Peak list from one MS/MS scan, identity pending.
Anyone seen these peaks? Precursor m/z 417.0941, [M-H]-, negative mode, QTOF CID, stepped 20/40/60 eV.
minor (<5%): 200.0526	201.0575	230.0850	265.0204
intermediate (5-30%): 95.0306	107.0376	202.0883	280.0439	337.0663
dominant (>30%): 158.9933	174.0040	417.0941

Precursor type [M-H]-; M(neutral) = 417.0941 + 1.0073 = 418.1014 Da.
Q: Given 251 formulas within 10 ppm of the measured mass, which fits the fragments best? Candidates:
C13H17ClF2N10S -0.3 ppm, 100%
C17H18ClF3N4O3 -1.4 ppm, 100%
C20H19FN2O5S +3.6 ppm, 100%
The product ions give C20H19FN2O5S and C13H17ClF2N10S the same support; formula: C20H19FN2O5S (+3.6 ppm, RDBE 12).
Explaining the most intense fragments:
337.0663 C15H14FN2O4S-, loss of C5H4O
174.0040 C6H5FNO2S-, loss of C14H13NO3
158.9933 C6H4FO2S-, loss of C14H14N2O3
107.0376 C6H5NO-, loss of C14H13FNO4S
95.0306 C6H4F-, loss of C14H14N2O5S
Verdict: c1cc(F)ccc1S(=O)(=O)N(CC(=O)NCc1ccco1)c1ccccc1OC (formula C20H19FN2O5S).
